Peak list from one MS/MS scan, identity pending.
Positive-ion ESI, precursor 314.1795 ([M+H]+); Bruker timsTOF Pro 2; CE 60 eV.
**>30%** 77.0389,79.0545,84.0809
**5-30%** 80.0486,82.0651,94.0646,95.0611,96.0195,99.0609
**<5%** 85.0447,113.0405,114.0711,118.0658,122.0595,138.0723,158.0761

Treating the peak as [M+H]+ leaves a neutral of 314.1795 - 1.0073 = 313.1722 Da.
Candidates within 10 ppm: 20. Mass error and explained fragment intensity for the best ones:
C16H25ClFN3 +0.4 ppm, 89%
C14H21F2N5O +2.6 ppm, 100%
C14H24FN5S -4.5 ppm, 92%
C17H20FN5 +6.2 ppm, 89%
m/z 96.0195 unexplained by C14H24FN5S; explained by C14H21F2N5O as C3H2N3O+.
Chosen: C14H21F2N5O. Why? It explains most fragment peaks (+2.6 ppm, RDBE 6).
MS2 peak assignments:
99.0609 C6H8F+, loss of C8H14FN5O
96.0195 C3H2N3O+, loss of C11H20F2N2
84.0809 C5H10N+, loss of C9H12F2N4O; tetrahydropyridinium (piperidine type)
82.0651 C5H8N+, loss of C9H14F2N4O
79.0545 C6H7+, loss of C8H15F2N5O
Hence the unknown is CC1CC(F)(F)CCN1C(=O)c1cnnn1C1CCNCC1, corresponding to C14H21F2N5O.
